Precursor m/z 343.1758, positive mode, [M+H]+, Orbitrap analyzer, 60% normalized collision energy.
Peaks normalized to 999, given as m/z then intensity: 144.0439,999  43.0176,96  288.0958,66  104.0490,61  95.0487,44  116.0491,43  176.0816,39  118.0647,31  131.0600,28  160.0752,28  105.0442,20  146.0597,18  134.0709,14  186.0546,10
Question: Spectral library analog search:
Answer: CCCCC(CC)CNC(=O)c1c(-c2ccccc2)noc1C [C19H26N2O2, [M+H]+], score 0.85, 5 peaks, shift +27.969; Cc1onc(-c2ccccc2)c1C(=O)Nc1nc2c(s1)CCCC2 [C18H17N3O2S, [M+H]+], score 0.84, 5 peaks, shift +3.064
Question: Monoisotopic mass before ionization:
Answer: 342.1692
Question: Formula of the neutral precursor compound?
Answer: C18H22N4O3
Question: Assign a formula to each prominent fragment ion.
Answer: 144.0439 C9H6NO+; 116.0491 C8H6N+; 95.0487 C6H7O+
Question: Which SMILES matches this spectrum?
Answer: Cc1onc(-c2ccccc2)c1C(=O)NNC(=O)NC1CCCCC1
Question: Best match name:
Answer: N-cyclohexyl-2-[(5-methyl-3-phenylisoxazol-4-yl)carbonyl]hydrazinecarboxamide
